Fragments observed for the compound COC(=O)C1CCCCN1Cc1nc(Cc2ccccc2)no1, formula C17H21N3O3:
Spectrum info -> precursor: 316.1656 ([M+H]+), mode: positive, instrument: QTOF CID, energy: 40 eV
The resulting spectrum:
156.102 265 C8H14NO2+
128.108 999 C7H14NO+
98.097 123 C6H12N+
CCS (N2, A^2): 174.3
